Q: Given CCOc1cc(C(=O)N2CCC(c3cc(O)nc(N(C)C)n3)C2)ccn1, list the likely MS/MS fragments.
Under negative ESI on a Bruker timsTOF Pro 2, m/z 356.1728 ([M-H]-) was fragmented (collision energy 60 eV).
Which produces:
94.029[117] [C5H4NO-], 122.060[38] [C7H8NO-], 133.040[187] [C7H5N2O-], 135.056[206] [C7H7N2O-], 148.064[90], 160.051[33] [C8H6N3O-], 162.068[188] [C8H8N3O-], 164.083[130] [C8H10N3O-], 176.084[42] [C9H10N3O-], 177.089[33], 178.099[1000] [C9H12N3O-], 189.081[45], 190.098[78] [C10H12N3O-], 191.094[45] [C9H11N4O-], 203.094[28] [C10H11N4O-], 205.110[361] [C10H13N4O-], 207.125[40] [C10H15N4O-], 283.084[29] [C14H11N4O3-], 285.100[110] [C14H13N4O3-], 312.110[193] [C15H14N5O3-]
CCS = 192.1
